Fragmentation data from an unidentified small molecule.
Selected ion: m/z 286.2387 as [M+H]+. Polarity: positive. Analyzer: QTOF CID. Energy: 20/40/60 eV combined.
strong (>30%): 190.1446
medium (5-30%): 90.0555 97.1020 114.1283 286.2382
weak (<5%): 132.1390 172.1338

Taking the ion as [M+H]+, the neutral mass is 286.2387 - 1.0073 = 285.2314 Da.
How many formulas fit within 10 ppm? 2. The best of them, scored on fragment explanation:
C16H31NO3 +3.6 ppm, 100%
C14H28FN5 -5.1 ppm, 8%
The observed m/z 90.0555 matches C3H8NO2+, which is contained in C16H31NO3 and absent from C14H28FN5.
Preferred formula C16H31NO3 -- +3.6 ppm, RDBE 2, strongest fragment support.
The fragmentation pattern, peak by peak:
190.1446 C9H20NO3+, loss of C7H12
172.1338 C9H18NO2+, loss of C7H14O
114.1283 C7H16N+, loss of C9H16O3
97.1020 C7H13+, loss of C9H19NO3
90.0555 C3H8NO2+, loss of C13H24O
Likely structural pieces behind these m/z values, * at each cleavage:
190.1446 *OCC(=O)N(C)C(CO)CC(C)C
172.1338 *CC(=O)N(C)C(CO)CC(C)C
114.1283 *CC(CC(C)C)N(*)C
97.1020 *C1CCCC(C)C1
Structure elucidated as CC(C)CC(CO)N(C)C(=O)COC1CCCC(C)C1; its formula is C16H31NO3.
Mirror-image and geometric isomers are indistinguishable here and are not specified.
